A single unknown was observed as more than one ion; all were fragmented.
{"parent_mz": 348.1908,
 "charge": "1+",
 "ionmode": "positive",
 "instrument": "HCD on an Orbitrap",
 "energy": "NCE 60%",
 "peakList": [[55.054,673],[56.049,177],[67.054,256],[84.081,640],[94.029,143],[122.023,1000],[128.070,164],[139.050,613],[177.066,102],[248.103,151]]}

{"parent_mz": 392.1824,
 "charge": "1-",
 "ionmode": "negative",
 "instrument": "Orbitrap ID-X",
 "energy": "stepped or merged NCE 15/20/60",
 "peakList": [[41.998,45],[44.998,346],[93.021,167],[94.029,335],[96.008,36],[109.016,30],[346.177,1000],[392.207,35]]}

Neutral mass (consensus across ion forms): 347.1835 from 348.1908 as [M+H]+; 347.1842 from 392.1824 as [M+HCOO]-
formula	C18H25N3O4
fragments	from the [M+H]+ precursor, 139.050 C6H7N2O2+; 122.023 C6H4NO2+; 84.081 C5H10N+; 67.054 C5H7+; 55.054 C4H7+
smiles	CCOC(=O)N1CCC(NC(=O)c2ccnc(OCC3CC3)c2)CC1
